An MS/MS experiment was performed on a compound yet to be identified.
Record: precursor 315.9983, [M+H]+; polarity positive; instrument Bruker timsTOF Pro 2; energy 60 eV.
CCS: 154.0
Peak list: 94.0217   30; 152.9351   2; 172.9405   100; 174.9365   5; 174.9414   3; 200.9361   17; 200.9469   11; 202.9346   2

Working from [M+H]+: M = 315.9983 - 1.0073 = 314.9910 Da.
Allowing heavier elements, C12H11BrFNO3 fits at +1.2 ppm (RDBE 7).
Fragment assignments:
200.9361 C7H3BrFO+, loss of C5H9NO2
172.9405 C6H3BrF+, loss of C6H9NO3
94.0217 C6H3F+, loss of C6H9BrNO3
Likely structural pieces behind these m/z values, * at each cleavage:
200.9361 *C(=O)c1cc(F)ccc1Br
172.9405 *c1cc(F)ccc1Br
94.0217 *c1ccc(F)cc1*
Confirmed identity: 1-(2-bromo-5-fluorobenzamido)cyclobutane-1-carboxylic acid, C12H11BrFNO3, O=C(NC1(C(=O)O)CCC1)c1cc(F)ccc1Br
